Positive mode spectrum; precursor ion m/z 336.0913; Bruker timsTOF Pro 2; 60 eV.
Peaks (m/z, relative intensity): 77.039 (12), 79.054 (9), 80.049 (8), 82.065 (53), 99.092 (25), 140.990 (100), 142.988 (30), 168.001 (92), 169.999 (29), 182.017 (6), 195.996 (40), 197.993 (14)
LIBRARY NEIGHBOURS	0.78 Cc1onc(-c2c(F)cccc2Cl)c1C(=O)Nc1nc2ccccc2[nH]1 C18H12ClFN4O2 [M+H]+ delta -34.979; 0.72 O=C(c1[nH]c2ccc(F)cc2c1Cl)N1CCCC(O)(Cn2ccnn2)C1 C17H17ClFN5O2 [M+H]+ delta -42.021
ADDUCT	[M+H]+
NEUTRAL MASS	335.0837
FORMULA	C16H15ClFN3O2
DIAGNOSTIC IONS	77.039 = phenyl
SMILES	C1CC2CC(=O)NCC1N2C(=O)c1[nH]c2ccc(F)cc2c1Cl
NAME	9-(3-chloro-5-fluoro-1H-indole-2-carbonyl)-3,9-diazabicyclo[4.2.1]nonan-4-one
